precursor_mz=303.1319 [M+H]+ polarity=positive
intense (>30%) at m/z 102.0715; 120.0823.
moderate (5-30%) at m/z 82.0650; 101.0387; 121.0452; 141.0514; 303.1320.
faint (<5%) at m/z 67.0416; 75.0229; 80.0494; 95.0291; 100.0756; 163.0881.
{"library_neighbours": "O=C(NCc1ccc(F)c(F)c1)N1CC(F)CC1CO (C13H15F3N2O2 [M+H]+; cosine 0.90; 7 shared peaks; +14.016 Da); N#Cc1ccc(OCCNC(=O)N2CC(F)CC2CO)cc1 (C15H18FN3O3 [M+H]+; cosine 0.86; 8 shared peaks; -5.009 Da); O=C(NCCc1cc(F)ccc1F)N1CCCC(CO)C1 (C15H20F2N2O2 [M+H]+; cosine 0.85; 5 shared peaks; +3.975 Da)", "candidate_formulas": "C14H17F3N2O2 (+1.4 ppm), C8H22N4O6S (-4.6 ppm), C11H24ClFN2O2S (+5.0 ppm); 38 CHNOPSFCl formulas within 10 ppm", "formula": "C14H17F3N2O2", "precursor_ion": "C14H18F3N2O2+", "smiles": "CC(NC(=O)N1CC(F)CC1CO)c1ccc(F)cc1F", "instrument": "Bruker timsTOF Pro 2", "collision_energy": "20/40/60 eV combined", "ccs": "165.9"}
